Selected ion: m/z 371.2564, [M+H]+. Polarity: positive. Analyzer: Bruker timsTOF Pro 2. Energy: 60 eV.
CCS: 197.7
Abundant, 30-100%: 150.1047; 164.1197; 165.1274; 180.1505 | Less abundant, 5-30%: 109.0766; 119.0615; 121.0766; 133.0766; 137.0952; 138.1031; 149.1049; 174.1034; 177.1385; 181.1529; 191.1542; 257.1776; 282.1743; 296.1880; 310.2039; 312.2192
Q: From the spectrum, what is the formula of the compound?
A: C20H30N6O
Q: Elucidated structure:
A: CCn1cc(C2NC(=O)CCC2Nc2cc(C(C)C)nc(C(C)C)n2)cn1
Q: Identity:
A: (5R,6S)-5-{[2,6-bis(propan-2-yl)pyrimidin-4-yl]amino}-6-(1-ethyl-1H-pyrazol-4-yl)piperidin-2-one
